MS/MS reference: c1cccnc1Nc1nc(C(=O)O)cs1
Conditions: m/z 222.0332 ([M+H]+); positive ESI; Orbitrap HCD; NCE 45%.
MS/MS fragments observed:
44.9794:24 62.0060:22 71.9903:101 96.0445:152 105.0448:999 136.0093:81 176.0281:357[C8H6N3S+] 222.0338:87[C9H8N3O2S+]
